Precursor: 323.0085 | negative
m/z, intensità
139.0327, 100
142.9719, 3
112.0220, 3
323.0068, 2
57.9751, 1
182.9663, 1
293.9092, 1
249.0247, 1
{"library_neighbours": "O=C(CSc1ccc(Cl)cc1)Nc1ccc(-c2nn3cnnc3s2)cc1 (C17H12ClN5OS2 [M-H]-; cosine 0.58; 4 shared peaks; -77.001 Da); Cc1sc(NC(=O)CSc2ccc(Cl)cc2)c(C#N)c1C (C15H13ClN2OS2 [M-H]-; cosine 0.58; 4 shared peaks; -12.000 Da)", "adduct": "[M-H]-", "formula": "C14H13ClN2OS2", "smiles": "O=C(CSc1ccc(Cl)cc1)Nc1nc2c(s1)CCC2", "instrument": "Orbitrap ID-X", "collision_energy": "30% (normalized)"}
